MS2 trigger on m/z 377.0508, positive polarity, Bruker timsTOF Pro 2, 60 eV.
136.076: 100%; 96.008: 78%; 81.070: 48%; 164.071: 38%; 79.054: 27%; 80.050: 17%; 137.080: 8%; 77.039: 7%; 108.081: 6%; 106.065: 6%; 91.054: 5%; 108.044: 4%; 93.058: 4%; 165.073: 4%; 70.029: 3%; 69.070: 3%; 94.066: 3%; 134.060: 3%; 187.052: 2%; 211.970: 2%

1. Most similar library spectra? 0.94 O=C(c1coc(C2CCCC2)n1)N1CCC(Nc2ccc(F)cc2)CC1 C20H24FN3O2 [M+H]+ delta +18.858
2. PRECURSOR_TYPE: [M+H]+
3. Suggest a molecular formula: C17H17BrN2O3
4. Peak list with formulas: 164.071 C9H10NO2+, 136.076 C8H10NO+, 96.008 C4H2NO2+, 80.050 C5H6N+, 79.054 C6H7+
5. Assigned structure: O=C(c1coc(C2CCCC2)n1)N1CCOc2ccc(Br)cc21
6. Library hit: 6-bromo-4-(2-cyclopentyl-1,3-oxazole-4-carbonyl)-3,4-dihydro-2H-1,4-benzoxazine
